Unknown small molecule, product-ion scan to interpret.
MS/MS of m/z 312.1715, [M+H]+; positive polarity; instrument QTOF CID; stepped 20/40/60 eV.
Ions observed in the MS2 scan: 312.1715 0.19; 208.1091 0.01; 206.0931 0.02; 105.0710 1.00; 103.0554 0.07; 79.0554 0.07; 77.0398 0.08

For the [M+H]+ case the neutral comes to 312.1715 - 1.0073 = 311.1642 Da.
25 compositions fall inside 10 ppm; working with C18H21N3O2 (+2.7 ppm; RDBE 10).
Assign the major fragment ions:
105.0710 C8H9+, loss of C10H13N3O2
103.0554 C8H7+, loss of C10H15N3O2
79.0554 C6H7+, loss of C12H15N3O2
77.0398 C6H5+, loss of C12H17N3O2; phenyl
Result: 4-{4-[(2-methylphenyl)methyl]piperazine-1-carbonyl}-1,2-dihydropyridin-2-one | C18H21N3O2 | Cc1ccccc1CN1CCN(C(=O)c2cc[nH]c(=O)c2)CC1
